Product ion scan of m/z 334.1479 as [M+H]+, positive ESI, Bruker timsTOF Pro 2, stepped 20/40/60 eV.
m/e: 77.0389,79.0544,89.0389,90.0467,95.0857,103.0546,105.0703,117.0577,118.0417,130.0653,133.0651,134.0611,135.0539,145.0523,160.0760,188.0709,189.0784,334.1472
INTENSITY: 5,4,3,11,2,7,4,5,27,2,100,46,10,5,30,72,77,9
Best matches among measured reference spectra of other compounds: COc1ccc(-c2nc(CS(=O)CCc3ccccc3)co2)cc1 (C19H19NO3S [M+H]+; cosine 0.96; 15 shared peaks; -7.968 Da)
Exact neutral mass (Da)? 333.1399
What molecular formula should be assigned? C18H23NO3S
PRECURSOR_FORMULA: C18H24NO3S+
Determine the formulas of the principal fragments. 189.0784 C11H11NO2+, 188.0709 C11H10NO2+, 134.0611 C8H8NO+
What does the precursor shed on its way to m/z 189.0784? C7H13OS
Diagnostic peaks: 77.0389 = phenyl
Total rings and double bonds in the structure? 8
Annotation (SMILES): COc1ccc(-c2nc(CS(=O)CC3CCCCC3)co2)cc1
